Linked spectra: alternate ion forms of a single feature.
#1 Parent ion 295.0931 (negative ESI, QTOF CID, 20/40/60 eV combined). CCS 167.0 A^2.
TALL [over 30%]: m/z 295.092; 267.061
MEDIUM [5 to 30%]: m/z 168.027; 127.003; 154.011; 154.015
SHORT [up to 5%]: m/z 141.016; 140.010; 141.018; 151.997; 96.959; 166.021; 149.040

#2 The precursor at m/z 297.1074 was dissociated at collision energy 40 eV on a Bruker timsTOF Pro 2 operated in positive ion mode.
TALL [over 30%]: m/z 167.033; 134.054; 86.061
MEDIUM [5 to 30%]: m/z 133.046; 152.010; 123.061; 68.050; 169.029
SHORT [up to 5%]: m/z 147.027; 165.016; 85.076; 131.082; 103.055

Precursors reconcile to 296.1004 from 295.0931 as [M-H]-; 296.1001 from 297.1074 as [M+H]+.
Formula	C14H17FN2O2S
Fragments	from the [M-H]- precursor, 267.061 C12H12FN2O2S-; 168.027 C8H7FNS-; 154.015 C7H5FNS-; 140.010 C7H5FS-; 127.003 C6H4FS-
Smiles	O=C(NC1CCSc2c(F)cccc21)C1CC(O)CN1
